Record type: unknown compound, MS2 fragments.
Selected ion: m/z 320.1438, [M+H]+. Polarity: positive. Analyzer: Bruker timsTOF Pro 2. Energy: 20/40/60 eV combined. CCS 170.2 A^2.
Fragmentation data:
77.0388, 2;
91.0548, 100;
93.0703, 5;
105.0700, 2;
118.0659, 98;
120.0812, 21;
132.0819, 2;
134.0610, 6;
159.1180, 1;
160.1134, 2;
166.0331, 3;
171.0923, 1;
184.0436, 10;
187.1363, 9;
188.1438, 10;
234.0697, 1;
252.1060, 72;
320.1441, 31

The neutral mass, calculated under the [M+H]+ assumption, is 320.1438 - 1.0073 = 319.1365 Da.
Candidates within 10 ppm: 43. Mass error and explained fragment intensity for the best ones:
C13H22FN3O3S -0.2 ppm, 98%
C14H26NO3PS -1.8 ppm, 98%
C16H21N3O2S +3.4 ppm, 98%
C11H22ClN7S +6.1 ppm, 90%
C13H19F2N3O4 +6.8 ppm, 95%
Result: C16H21N3O2S (+3.4 ppm, RDBE 8). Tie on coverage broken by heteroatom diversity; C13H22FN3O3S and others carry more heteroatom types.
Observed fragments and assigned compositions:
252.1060 C13H18NO2S+, loss of C3H4N2
184.0436 C8H10NO2S+, loss of C8H12N2
166.0331 C8H8NOS+, loss of C8H14N2O
120.0812 C8H10N+, loss of C8H12N2O2S
118.0659 C8H8N+, loss of C8H14N2O2S
93.0703 C7H9+, loss of C9H13N3O2S
91.0548 C7H7+, loss of C9H15N3O2S; benzyl/tropylium
Proposed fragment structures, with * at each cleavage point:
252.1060 *Cc1ccc(CNS(=O)(=O)C2(C)CCC2)cc1
184.0436 *Cc1ccc(CNS(*)(=O)=O)cc1
120.0812 *Cc1ccc(CN*)cc1
118.0659 *Cc1ccc(CN*)cc1
Hence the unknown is O=S(=O)(NCc1ccc(Cn2cccn2)cc1)C1(C)CCC1, corresponding to C16H21N3O2S.
